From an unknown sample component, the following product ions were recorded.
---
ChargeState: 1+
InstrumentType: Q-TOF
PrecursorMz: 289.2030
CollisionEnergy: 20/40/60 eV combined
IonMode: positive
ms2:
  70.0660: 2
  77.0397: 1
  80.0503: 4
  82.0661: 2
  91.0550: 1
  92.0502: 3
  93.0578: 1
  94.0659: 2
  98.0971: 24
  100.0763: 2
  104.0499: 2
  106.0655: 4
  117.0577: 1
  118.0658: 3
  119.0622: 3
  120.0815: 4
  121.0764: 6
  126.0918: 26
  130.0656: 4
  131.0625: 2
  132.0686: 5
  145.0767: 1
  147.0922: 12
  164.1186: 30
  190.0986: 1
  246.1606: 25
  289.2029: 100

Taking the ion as [M+H]+, the neutral mass is 289.2030 - 1.0073 = 288.1957 Da.
Considering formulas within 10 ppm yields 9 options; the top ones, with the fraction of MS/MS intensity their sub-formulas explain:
C13H25FN4O2 -1.5 ppm, 40%
C16H24N4O +2.5 ppm, 95%
C14H29N2O2P -3.3 ppm, 40%
C9H21FN10 +7.8 ppm, 66%
Unlike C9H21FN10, C16H24N4O can explain m/z 190.0986, namely as C10H12N3O+.
C16H24N4O accounts for the largest share of fragment intensity and is selected (+2.5 ppm, RDBE 7).
Taking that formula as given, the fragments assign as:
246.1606 C14H20N3O+, loss of C2H5N
164.1186 C9H14N3+, loss of C7H11NO
147.0922 C9H11N2+, loss of C7H14N2O
132.0686 C8H8N2+, loss of C8H17N2O
126.0918 C7H12NO+, loss of C9H13N3
121.0764 C7H9N2+, loss of C9H16N2O
106.0655 C7H8N+, loss of C9H17N3O
98.0971 C6H12N+, loss of C10H13N3O
80.0503 C5H6N+, loss of C11H19N3O
Annotation: N1CCN(C(=O)C2CCCNC2C)C(c2cccnc2)C1, C16H24N4O
